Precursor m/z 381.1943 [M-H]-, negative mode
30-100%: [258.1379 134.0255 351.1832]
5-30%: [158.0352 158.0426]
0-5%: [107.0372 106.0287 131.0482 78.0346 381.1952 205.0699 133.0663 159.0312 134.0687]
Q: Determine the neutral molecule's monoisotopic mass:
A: 382.2005
Q: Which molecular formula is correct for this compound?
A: C21H26N4O3
Q: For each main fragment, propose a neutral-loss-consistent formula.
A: 351.1832 C20H23N4O2-, 258.1379 C15H18N2O2-, 158.0352 C8H4N3O-, 134.0255 C7H4NO2-, 106.0287 C6H4NO-
Q: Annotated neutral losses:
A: CH2O (formaldehyde) to 351.1832
Q: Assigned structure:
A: C1CC1c1nc(COc2ccc(NC(=O)CC3CC4CCC(C3)N4)cc2)no1
Q: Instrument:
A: Bruker timsTOF Pro 2
Q: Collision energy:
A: 20/40/60 eV combined
Q: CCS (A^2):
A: 204.5
